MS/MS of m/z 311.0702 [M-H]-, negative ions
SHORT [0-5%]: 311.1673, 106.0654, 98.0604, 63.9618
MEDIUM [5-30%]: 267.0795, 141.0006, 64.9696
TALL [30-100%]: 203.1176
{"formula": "C13H16N2O5S", "fragments": "267.0795 C12H15N2O3S-, 141.0006 C6H5O2S-, 64.9696 HO2S-", "groups": "carboxylic acid; amide; sulfonamide; benzene ring; pyrrolidine", "smiles": "CNC(=O)C1CCCN1S(=O)(=O)c1ccccc1C(=O)O", "instrument": "Orbitrap ID-X", "collision_energy": "20% (normalized)"}
